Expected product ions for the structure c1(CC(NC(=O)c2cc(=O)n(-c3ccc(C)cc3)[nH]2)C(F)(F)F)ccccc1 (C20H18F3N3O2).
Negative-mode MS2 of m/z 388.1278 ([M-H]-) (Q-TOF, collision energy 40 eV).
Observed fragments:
116.050 (int. 6) = C8H6N-
130.066 (int. 80) = C9H8N-
131.061 (int. 90) = C8H7N2-
171.057 (int. 7) = C10H7N2O-
173.072 (int. 100) = C10H9N2O-
198.067 (int. 33) = C11H8N3O-
216.076 (int. 10)
301.098 (int. 21) = C19H13N2O2-
328.110 (int. 12) = C20H14N3O2-
348.121 (int. 5)
368.124 (int. 11) = C20H16F2N3O2-
388.127 (int. 13) = C20H17F3N3O2-
